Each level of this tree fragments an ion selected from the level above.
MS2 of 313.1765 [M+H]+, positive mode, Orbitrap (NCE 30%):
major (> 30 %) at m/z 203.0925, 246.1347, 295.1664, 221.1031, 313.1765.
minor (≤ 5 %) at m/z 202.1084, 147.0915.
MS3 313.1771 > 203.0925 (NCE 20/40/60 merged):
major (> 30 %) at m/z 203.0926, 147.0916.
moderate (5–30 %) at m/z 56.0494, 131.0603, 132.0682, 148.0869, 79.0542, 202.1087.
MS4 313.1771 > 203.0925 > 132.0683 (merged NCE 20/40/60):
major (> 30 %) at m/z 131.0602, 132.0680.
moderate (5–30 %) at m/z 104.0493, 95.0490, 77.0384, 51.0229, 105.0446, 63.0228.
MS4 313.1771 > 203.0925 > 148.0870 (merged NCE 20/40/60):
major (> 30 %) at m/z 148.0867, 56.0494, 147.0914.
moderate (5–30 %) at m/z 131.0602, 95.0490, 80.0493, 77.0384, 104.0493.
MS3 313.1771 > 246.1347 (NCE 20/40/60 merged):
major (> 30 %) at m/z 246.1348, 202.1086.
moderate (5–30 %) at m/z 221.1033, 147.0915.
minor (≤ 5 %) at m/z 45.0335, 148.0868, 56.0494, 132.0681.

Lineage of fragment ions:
C16H21N6O+ -(C6H10N2)-> C10H11N4O+ -(C2HNO)-> C8H10N3+
C16H21N6O+ -(C4H5N)-> C12H16N5O+
Q: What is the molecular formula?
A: C16H20N6O
Q: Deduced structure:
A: Cc1nn(C)c(C)c1-c1cc(C(=O)NCCn2cccc2)[nH]n1
